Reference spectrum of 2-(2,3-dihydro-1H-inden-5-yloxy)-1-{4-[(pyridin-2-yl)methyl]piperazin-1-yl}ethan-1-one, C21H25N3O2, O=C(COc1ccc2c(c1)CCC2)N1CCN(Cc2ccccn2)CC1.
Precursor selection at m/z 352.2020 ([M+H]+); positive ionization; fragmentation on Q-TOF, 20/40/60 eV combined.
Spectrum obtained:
91.055 → 3
92.051 → 10
93.058 → 11
115.055 → 2
117.071 → 6
119.061 → 2
121.077 → 16
133.077 → 3
135.092 → 6
176.119 → 2
178.135 → 13
218.118 → 2
334.192 → 2
352.203 → 100
Collision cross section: 187.3
